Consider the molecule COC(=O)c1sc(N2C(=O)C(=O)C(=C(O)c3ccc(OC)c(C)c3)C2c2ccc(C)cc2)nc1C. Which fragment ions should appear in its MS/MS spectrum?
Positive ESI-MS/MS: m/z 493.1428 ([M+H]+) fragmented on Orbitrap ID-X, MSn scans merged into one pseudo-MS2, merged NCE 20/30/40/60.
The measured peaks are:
strong (>30%): 149.0595 [C9H9O2+] 91.0542 [C7H7+] 293.1175 [C19H17O3+]
medium (5-30%): 65.0385 225.1275 [C16H17O+] 78.0463 [C6H6+] 77.0385 [C6H5+] 493.1421 [C26H25N2O6S+] 105.0334 [C7H5O+] 195.0804 95.0490 167.0855 210.1040 106.0413 [C7H6O+]
weak (<5%): 152.0619 139.0752
